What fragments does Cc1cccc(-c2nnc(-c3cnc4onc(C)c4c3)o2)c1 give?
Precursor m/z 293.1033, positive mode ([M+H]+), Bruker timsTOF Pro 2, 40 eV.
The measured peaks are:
ProductMz | rel_int (%)
----- | -----
91.0550 | 82
105.0458 | 3
118.0656 | 4
119.0497 | 100
133.0403 | 10
134.0241 | 3
161.0351 | 16
250.0965 | 4
Ion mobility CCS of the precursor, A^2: 172.8
